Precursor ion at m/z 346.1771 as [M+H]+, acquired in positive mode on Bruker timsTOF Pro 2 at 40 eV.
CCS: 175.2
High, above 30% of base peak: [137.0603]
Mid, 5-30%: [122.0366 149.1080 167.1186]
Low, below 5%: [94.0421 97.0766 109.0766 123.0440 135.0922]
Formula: C18H23N3O4
Smiles: C1CC(C(=O)NCc2ccc(O)c(OC)c2)C(c2cnn(C)c2C)O1
